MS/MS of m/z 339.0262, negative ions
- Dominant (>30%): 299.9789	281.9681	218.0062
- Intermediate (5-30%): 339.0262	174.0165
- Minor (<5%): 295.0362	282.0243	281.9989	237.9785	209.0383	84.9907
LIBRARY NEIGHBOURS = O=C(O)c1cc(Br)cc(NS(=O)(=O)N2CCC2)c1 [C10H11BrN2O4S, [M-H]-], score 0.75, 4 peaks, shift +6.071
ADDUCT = [M-H]-
CANDIDATE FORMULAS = C11H11F3N2O5S (-1.8 ppm), C12H15F2O5PS (-3.3 ppm), C19H7F3O3 (-3.7 ppm); 68 CHNOPSFCl formulas within 5 ppm
FORMULA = C11H11F3N2O5S
PRECURSOR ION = C11H10F3N2O5S-
SMILES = O=C(O)c1ccc(OC(F)(F)F)c(NS(=O)(=O)N2CCC2)c1
INSTRUMENT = Orbitrap ID-X
COLLISION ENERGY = NCE 20%
